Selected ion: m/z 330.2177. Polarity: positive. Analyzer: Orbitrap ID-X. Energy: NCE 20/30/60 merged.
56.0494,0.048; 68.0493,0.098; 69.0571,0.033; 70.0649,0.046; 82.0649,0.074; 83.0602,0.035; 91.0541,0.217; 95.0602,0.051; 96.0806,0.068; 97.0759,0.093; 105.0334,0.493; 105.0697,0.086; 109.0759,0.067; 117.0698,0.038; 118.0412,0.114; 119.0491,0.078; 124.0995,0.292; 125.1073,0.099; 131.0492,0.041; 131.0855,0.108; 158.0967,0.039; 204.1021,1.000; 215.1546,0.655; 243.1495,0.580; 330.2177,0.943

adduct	[M+H]+
candidate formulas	C19H27N3O2 (+0.3 ppm), C12H27N9S (-1.8 ppm), C16H31ClF3N (+2.2 ppm), C17H32NO3P (-4.7 ppm); 12 CHNOPSFCl formulas within 5 ppm
formula	C19H27N3O2
fragments	243.1495 C15H19N2O+; 215.1546 C14H19N2+; 204.1021 C12H14NO2+; 131.0855 C10H11+; 124.0995 C7H12N2+; 118.0412 C8H6O+; 105.0334 C7H5O+; 91.0541 C7H7+
class	Benzene and substituted derivatives / Benzoic acids and derivatives
smiles	C1CN(C2CC2)CCN1C(=O)c1ccc(CN2CCOCC2)cc1
name	Bavisant
